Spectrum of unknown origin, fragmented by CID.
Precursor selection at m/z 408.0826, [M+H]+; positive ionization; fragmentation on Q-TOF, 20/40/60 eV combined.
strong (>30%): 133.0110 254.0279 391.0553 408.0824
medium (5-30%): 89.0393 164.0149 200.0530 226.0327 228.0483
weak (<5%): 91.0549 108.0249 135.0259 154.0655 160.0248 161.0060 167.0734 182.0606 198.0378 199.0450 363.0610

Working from [M+H]+: M = 408.0826 - 1.0073 = 407.0753 Da.
Of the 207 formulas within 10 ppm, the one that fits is C21H14FN3O3S (+3.3 ppm, RDBE 16).
Main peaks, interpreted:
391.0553 C21H12FN2O3S+, loss of ammonia (H3N)
228.0483 C13H10NOS+, loss of C8H5FN2O2
200.0530 C12H10NS+, loss of C9H5FN2O3
199.0450 C12H9NS+, loss of C9H6FN2O3
198.0378 C12H8NS+, loss of C9H7FN2O3
164.0149 C8H3FNO2+, loss of C13H12N2OS
Substructures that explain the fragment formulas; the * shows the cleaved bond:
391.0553 *C(=O)c1cc(NC(=O)c2sc(-c3ccco3)nc2-c2ccccc2)ccc1F
228.0483 *c1sc(-c2ccco2)nc1-c1ccccc1
164.0149 *C(=O)Nc1ccc(F)c(C(*)=O)c1
The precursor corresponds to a C21H14FN3O3S species with structure NC(=O)c1cc(NC(=O)c2sc(-c3ccco3)nc2-c2ccccc2)ccc1F.
